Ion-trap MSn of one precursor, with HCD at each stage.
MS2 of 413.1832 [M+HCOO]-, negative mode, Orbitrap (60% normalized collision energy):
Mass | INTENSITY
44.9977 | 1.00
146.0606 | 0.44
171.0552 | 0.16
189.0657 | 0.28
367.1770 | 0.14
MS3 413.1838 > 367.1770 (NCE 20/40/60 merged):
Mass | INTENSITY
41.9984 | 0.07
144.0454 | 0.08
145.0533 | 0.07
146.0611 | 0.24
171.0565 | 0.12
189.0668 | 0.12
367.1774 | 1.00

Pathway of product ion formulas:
C21H25N4O5- -(CH2O2)-> C20H23N4O3-
Best-fit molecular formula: C20H24N4O3. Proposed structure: CCn1ccnc1C1OCCCC1NC(=O)c1ccc2c(c1)CCC(=O)N2.
